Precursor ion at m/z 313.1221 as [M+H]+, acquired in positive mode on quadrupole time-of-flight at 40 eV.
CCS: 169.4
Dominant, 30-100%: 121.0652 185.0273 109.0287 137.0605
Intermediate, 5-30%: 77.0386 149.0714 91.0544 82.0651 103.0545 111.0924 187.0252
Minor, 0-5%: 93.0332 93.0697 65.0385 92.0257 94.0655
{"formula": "C14H20N2O4S", "smiles": "CCOc1ccc(S(=O)(=O)N2CCC(C(N)=O)CC2)cc1"}
